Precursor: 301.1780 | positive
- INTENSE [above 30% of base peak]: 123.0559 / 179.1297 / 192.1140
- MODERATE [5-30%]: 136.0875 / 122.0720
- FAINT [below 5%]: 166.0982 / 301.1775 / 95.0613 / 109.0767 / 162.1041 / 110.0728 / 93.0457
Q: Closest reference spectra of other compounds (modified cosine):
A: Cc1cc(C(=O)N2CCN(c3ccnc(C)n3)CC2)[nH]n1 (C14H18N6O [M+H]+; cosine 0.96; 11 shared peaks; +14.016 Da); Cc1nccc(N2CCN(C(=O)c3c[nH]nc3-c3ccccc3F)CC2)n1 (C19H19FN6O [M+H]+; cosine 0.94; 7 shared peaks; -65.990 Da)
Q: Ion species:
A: [M+H]+
Q: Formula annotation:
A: C15H20N6O
Q: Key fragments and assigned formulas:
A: 192.1140 C10H14N3O+, 179.1297 C9H15N4+, 123.0559 C6H7N2O+
Q: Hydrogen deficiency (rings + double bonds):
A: 9
Q: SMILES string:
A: CCc1cc(C(=O)N2CCN(c3ccnc(C)n3)CC2)[nH]n1
Q: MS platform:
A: Bruker timsTOF Pro 2
Q: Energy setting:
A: 40 eV
Q: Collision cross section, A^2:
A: 178.9
